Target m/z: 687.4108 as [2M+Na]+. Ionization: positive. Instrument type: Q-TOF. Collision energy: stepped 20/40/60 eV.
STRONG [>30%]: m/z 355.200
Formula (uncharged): C19H28N2O3
Which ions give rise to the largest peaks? 355.200 C19H28N2NaO3+
DBE: 7
